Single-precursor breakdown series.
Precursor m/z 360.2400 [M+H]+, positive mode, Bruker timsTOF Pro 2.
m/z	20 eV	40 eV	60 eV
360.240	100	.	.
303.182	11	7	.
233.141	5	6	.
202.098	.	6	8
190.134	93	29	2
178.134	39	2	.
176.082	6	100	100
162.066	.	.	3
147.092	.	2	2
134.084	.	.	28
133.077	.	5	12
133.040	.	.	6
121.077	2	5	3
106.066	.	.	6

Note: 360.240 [C19H30N5O2+] is the top peak at low CE, replaced by 176.082 [C9H10N3O+] once the energy is high.
Suggest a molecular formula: C19H29N5O2. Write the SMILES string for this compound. CN1CCN(c2ccc(CNC(=O)N3CCC4(CCOC4)C3)cn2)CC1. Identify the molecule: N-{[6-(4-methylpiperazin-1-yl)pyridin-3-yl]methyl}-2-oxa-7-azaspiro[4.4]nonane-7-carboxamide.
